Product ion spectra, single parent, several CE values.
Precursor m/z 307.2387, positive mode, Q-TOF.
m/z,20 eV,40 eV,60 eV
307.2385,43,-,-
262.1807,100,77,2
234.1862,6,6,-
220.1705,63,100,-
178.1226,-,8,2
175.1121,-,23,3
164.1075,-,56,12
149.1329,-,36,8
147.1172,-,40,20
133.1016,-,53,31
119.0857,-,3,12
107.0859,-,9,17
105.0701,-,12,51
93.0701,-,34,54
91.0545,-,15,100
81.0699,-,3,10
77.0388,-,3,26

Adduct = [M+H]+
Fragments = 262.1807 C16H24NO2+, 220.1705 C14H22NO+, 175.1121 C12H15O+, 164.1075 C10H14NO+, 149.1329 C11H17+, 147.1172 C11H15+, 133.1016 C10H13+
Formula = C18H30N2O2
Smiles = C12CC3CC(CC(=O)NCC)(C1)CC(CC(=O)NCC)(C3)C2
